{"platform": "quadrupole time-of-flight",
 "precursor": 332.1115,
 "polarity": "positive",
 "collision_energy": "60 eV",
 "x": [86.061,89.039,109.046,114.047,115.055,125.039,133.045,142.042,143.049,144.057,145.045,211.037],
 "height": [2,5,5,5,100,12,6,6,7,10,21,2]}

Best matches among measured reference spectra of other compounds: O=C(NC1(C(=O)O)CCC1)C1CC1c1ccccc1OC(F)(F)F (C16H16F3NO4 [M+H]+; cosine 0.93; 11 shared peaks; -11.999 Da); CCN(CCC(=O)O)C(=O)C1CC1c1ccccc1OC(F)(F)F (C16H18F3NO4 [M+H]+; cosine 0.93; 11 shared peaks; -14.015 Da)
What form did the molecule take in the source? [M+H]+
Formula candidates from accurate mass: C9H20F2N5O2PS (-0.3 ppm), C15H16F3NO4 (+3.3 ppm), C12H21Cl2F2N3O (+3.8 ppm), C9H18FN3O9 (+4.6 ppm), C9H15FN9O2P (-8.5 ppm); 62 CHNOPSFCl formulas within 10 ppm
What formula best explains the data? C15H16F3NO4
Proposed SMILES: O=C(O)CCCNC(=O)C1CC1c1ccccc1OC(F)(F)F
